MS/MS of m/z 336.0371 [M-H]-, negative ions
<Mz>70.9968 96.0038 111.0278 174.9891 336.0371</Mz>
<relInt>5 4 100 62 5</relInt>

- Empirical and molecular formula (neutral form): C15H15NO4S2
- Any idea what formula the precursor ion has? C15H14NO4S2-
- What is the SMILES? Cc1cc(S(=O)(=O)N2c3ccccc3CC2C(=O)O)sc1C
- Instrument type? Bruker timsTOF Pro 2
- Energy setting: 20/40/60 eV combined
- CCS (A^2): 176.8
